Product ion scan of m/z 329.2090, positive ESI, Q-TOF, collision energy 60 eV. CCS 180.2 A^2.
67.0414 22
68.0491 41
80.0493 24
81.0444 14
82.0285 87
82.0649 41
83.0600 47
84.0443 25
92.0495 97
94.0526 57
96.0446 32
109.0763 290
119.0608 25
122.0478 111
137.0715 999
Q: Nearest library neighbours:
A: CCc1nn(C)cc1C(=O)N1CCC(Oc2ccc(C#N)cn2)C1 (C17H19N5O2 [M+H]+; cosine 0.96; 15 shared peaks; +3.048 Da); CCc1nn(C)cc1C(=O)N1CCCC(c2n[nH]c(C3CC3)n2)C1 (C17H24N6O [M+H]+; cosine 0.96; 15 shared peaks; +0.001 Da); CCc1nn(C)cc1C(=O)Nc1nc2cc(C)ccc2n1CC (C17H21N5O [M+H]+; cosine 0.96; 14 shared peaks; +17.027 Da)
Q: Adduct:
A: [M+H]+
Q: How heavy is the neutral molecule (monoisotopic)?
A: 328.2012
Q: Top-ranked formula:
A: C17H24N6O
Q: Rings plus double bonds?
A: 9
Q: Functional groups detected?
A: amide, piperidine, pyrazole
Q: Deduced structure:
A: n1(C)cc(C(=O)N2CCCC(c3nncn3C3CC3)C2)c(CC)n1
Q: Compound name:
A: 3-(4-cyclopropyl-4H-1,2,4-triazol-3-yl)-1-(3-ethyl-1-methyl-1H-pyrazole-4-carbonyl)piperidine
